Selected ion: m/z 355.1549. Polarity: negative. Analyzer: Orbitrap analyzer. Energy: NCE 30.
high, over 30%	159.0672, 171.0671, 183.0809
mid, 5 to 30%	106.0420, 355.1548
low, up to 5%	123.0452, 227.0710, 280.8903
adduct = [M-H]-
formula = C22H20N4O
smiles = c1cc2ncnc(NCCc3ccc(Oc4ccccc4)cc3)c2cc1N
